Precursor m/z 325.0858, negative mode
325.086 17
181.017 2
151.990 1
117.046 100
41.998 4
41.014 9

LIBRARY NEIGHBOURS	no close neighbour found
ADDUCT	[M-H]-
FORMULA	C17H15ClN4O
PRECURSOR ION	C17H14ClN4O-
FRAGMENTS	117.046 C7H5N2-; 41.998 CNO-; 41.014 CHN2-
SMILES	O=C(Nc1cccc(Cl)c1)N1CC(n2cnc3ccccc32)C1
INSTRUMENT	Orbitrap ID-X, MSn scans merged into one pseudo-MS2
COLLISION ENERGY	stepped or merged NCE 20/30/40/60
